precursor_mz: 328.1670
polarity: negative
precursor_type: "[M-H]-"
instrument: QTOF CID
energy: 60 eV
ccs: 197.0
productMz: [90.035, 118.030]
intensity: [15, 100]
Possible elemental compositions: C18H23N3O3 (+1.0 ppm), C13H26F3N3OS (-1.8 ppm), C10H27N5O5S (+3.0 ppm), C12H24N7O2P (+4.2 ppm), C9H28N7O2PS (-6.1 ppm); 36 CHNOPSFCl formulas within 10 ppm. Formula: C18H23N3O3. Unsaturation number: 9. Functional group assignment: amide, benzene ring, piperidine. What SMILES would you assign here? CCCC(=O)N1CCC(C(=O)NCc2noc3ccccc23)CC1.
